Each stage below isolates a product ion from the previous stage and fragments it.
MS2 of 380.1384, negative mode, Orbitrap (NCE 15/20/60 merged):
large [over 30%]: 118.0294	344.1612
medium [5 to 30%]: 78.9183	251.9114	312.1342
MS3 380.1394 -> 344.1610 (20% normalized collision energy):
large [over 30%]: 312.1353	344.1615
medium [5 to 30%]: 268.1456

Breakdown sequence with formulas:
C18H23ClN3O4- -(ClH)-> C18H22N3O4-
{"adduct": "[M+Cl]-", "formula": "C18H23N3O4", "smiles": "CCC(CC)n1nccc1C(=O)NC(C(=O)OC)c1cccc(O)c1"}
